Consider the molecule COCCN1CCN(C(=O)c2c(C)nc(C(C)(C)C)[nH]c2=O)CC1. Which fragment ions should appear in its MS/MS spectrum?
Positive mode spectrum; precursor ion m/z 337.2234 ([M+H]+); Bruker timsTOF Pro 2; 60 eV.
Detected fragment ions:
84.0809=100.0, 110.0603=8.9, 113.1074=5.8, 122.0846=10.9, 125.1076=42.2, 193.0979=18.6
